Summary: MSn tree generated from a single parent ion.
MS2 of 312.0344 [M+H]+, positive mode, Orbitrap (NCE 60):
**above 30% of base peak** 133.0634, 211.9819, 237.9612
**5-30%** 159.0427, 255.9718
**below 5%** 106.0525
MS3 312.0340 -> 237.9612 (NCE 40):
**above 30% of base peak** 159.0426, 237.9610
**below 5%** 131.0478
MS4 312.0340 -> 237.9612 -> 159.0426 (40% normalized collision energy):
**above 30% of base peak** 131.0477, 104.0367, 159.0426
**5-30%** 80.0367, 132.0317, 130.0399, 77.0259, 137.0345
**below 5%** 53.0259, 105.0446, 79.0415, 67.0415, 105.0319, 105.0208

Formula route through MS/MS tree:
C12H15BrN3O2+ -(C4H10O)-> C8H5BrN3O+ -(Br)-> C8H5N3O+
{"formula": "C12H14BrN3O2", "smiles": "CC(C)(C)OC(=O)Nc1ccc2ncc(Br)n2c1"}
